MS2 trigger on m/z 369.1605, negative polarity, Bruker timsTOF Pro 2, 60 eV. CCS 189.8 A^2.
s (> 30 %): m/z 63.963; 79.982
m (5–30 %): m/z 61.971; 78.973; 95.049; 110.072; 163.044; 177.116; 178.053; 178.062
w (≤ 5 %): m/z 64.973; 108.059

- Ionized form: [M-H]-
- Assigned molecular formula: C16H26N4O4S
- SMILES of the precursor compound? Cc1cc(N2CCCC(NS(=O)(=O)CC3CCOCC3)C2=O)n(C)n1
